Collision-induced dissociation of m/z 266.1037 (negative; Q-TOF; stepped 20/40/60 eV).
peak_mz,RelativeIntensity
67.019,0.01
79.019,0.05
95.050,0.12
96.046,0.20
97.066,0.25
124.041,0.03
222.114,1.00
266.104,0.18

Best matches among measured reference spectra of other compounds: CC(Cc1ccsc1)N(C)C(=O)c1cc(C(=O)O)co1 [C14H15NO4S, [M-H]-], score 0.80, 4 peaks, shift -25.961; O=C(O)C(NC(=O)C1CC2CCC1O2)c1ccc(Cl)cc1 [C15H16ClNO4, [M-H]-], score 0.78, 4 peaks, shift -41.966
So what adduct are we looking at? [M-H]-
Possible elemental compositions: C9H13F4N5 (+1.0 ppm), C13H17NO5 (+1.1 ppm), C11H22FNOS2 (-6.4 ppm); 12 CHNOPSFCl formulas within 10 ppm
So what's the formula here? C13H17NO5
Note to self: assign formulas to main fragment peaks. 222.114 C12H16NO3-, 97.066 C6H9O-, 96.046 C5H6NO-, 95.050 C6H7O-, 79.019 C5H3O-
Which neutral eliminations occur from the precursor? CO2 (carbon dioxide) to 222.114
Can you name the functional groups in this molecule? carboxylic acid; amide; alcohol; furan
Best-matching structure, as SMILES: C(=O)(O)c1occc1CNC(=O)C1(O)CCCCC1
